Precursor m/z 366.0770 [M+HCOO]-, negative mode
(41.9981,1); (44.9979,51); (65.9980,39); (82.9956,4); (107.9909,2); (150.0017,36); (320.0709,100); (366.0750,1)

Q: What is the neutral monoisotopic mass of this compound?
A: 321.0783
Q: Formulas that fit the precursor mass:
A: C14H12F5NO2 (-0.1 ppm), C13H13FN5O2P (-0.9 ppm), C14H15N3O4S (+1.5 ppm); 39 CHNOPSFCl formulas within 5 ppm
Q: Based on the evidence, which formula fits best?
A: C14H15N3O4S
Q: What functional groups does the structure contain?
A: amide, alcohol, piperidine, thiophene
Q: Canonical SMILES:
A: NC(=O)C1(O)CCN(C(=O)c2cc(-c3cccs3)on2)CC1
Q: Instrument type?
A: Orbitrap ID-X
Q: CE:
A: merged NCE 15/20/60
